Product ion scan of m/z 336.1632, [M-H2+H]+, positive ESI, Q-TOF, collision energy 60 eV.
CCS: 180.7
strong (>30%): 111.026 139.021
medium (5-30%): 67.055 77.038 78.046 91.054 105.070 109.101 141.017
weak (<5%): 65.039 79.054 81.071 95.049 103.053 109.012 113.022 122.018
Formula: C18H27NO3S
Smiles: C1C(C)CC(C)CN1C(=O)C(C)S(=O)(=O)Cc1ccccc1C
